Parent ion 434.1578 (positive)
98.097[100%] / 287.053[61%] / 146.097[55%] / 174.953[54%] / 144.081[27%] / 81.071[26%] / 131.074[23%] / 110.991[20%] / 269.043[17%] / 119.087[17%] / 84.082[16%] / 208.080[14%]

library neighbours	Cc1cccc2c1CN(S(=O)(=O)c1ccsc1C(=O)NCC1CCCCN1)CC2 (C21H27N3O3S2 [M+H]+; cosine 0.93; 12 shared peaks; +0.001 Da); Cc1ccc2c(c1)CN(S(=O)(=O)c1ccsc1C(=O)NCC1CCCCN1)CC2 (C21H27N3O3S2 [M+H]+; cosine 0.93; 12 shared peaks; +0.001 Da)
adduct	[M+H]+
candidate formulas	C21H27N3O3S2 (+2.6 ppm), C17H24F5NO6 (-4.3 ppm), C12H24F5N3O8 (+5.0 ppm); 186 CHNOPSFCl formulas within 10 ppm
formula	C21H27N3O3S2
fragments	174.953 C5H3O3S2+; 146.097 C10H12N+; 144.081 C10H10N+; 131.074 C9H9N+; 119.087 C9H11+; 110.991 C5H3OS+; 98.097 C6H12N+; 81.071 C6H9+
diagnostic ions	84.082 = tetrahydropyridinium (piperidine type)
groups	amide, secondary amine, sulfonamide, benzene ring, piperidine, thiophene
smiles	C1CCNC(CNC(=O)c2sccc2S(=O)(=O)N2CCc3cc(C)ccc3C2)C1
instrument	Bruker timsTOF Pro 2
collision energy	60 eV
ccs	197.2
